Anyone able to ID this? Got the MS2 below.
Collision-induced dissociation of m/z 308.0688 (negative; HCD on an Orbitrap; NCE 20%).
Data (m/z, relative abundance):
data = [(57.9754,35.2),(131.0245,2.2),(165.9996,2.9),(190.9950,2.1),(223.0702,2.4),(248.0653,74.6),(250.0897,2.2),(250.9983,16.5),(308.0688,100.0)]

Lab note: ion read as [M-H]-, so M = 308.0688 + 1.0073 = 309.0761 Da.
5 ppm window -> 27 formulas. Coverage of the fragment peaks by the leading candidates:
C11H14F3N3O2S +0.6 ppm, 97%
C9H11N9O2S +1.4 ppm, 95%
C16H17ClFNS +2.1 ppm, 97%
C14H13F2N3OS +4.3 ppm, 96%
Equally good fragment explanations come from C11H14F3N3O2S and C16H17ClFNS. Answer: C11H14F3N3O2S, with +0.6 ppm error and RDBE 5.
Peak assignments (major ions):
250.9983 C7H4F3N3O2S-, loss of C4H9
248.0653 C9H9F3N3O2-, loss of C2H4S
57.9754 CNS-, loss of C10H13F3N2O2
Best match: CC(C)(C)C(=O)NC1(C(F)(F)F)N=C2SCCN2C1=O [C11H14F3N3O2S]
